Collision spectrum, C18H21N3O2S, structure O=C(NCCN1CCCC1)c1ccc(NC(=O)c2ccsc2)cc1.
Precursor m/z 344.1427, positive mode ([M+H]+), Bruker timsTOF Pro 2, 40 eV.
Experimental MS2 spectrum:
98.097   61 [C6H12N+], 110.990   495 [C5H3OS+], 120.045   24 [C7H6NO+], 121.029   416, 163.087   195 [C9H11N2O+], 164.071   366, 230.028   399 [C12H8NO2S+], 232.026   31, 273.070   1000 [C14H13N2O2S+], 275.068   72
Collision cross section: 193.2
